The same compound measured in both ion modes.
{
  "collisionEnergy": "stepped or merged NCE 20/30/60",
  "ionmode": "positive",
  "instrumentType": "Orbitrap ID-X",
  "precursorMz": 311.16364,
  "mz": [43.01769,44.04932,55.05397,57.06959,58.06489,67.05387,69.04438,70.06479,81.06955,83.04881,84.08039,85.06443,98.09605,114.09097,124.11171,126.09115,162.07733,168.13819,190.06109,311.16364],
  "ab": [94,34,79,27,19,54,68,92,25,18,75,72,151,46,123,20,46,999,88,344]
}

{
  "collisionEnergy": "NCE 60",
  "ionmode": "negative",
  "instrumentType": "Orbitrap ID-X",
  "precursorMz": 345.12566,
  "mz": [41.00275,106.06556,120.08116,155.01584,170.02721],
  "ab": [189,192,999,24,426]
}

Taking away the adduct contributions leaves 310.1564 from 311.16364 as [M+H]+, 310.1563 from 345.12566 as [M+Cl]-.
{"formula": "C15H23ClN4O", "fragments": "from the [M+Cl]- precursor, 106.06556 C7H8N-; 41.00275 C2HO-", "smiles": "C1CC(N(C)c2ncc(Cl)cn2)CCN1CC1CCCO1"}
